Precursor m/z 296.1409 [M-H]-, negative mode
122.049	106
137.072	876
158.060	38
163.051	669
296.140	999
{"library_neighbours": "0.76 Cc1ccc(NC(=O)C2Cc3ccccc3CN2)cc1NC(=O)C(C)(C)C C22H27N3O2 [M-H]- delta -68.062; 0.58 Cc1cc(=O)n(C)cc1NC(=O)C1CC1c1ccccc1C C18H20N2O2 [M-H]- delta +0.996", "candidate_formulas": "C17H19N3O2 (+1.5 ppm), C12H22F3N3S (-1.6 ppm), C11H24ClN3O4 (+8.9 ppm), C10H24N3O5P (+9.5 ppm); 23 CHNOPSFCl formulas within 10 ppm", "formula": "C17H19N3O2", "fragments": "163.051 C8H7N2O2-, 137.072 C7H9N2O-, 122.049 C6H6N2O-", "smiles": "Cc1cc(=O)n(C)cc1NC(=O)N1CCc2ccccc2C1", "instrument": "Bruker timsTOF Pro 2", "collision_energy": "20 eV", "ccs": "177.5"}
